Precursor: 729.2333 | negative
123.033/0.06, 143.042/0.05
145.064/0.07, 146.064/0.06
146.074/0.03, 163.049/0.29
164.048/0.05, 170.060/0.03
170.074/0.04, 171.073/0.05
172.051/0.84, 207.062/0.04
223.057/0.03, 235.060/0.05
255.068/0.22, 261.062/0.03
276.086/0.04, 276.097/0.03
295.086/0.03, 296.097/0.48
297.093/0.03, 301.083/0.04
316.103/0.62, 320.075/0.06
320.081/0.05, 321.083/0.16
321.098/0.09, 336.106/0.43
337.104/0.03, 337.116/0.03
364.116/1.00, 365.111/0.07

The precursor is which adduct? [2M-H]-. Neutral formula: C15H14F3N7O. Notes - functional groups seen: amide; benzene ring; pyrazole; trifluoromethyl. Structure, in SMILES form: Cc1nn(CC(F)(F)F)cc1C(=O)Nc1cccc(-n2nnnc2C)c1. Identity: 3-methyl-N-[3-(5-methyl-1H-1,2,3,4-tetrazol-1-yl)phenyl]-1-(2,2,2-trifluoroethyl)-1H-pyrazole-4-carboxamide. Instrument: Bruker timsTOF Pro 2. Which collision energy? 60 eV. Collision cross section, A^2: 253.6.
